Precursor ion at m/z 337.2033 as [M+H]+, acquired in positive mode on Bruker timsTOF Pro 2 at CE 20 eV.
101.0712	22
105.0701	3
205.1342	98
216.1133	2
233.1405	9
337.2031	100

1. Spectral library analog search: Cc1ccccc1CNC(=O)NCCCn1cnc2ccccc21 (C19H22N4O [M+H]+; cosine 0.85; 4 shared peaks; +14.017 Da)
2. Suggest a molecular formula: C20H24N4O
3. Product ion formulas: 233.1405 C12H17N4O+, 205.1342 C12H17N2O+, 101.0712 C4H9N2O+
4. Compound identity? 3-[3-(2-methyl-1H-1,3-benzodiazol-1-yl)propyl]-1-(1-phenylethyl)urea
5. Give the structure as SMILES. Cc1nc2ccccc2n1CCCNC(=O)NC(C)c1ccccc1
